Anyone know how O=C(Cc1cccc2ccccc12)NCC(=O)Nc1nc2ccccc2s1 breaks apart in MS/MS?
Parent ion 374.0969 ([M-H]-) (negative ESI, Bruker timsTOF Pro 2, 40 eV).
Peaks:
tall: 149.0179 [C7H5N2S-] 206.0399 [C9H8N3OS-]
medium: 124.0229 134.0065 [C7H4NS-] 163.0340 [C8H7N2S-] 148.0098 [C7H4N2S-]
